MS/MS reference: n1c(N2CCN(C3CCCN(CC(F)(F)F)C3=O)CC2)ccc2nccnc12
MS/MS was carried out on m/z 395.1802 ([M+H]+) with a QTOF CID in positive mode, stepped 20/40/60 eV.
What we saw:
s (>30%): m/z 173.0829 199.0984 395.1817
m (5-30%): m/z 130.0406 146.0716 147.0679 152.0686
w (<5%): m/z 110.0218 171.0672 182.0719 184.0750 223.1058
Ion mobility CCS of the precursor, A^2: 186.0
